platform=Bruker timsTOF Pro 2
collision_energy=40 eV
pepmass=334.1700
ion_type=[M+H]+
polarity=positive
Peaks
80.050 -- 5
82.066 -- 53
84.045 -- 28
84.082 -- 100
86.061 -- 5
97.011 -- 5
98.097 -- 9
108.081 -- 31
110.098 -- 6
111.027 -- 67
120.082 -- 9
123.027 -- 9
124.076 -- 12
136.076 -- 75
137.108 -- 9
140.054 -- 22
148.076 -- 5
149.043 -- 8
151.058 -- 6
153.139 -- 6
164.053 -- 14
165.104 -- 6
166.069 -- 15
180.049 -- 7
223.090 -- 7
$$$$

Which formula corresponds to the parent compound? C16H23N5OS. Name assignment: N,5-dimethyl-1-(piperidin-4-yl)-N-[2-(thiophen-2-yl)ethyl]-1H-1,2,3-triazole-4-carboxamide. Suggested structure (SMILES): Cc1c(C(=O)N(C)CCc2cccs2)nnn1C1CCNCC1.
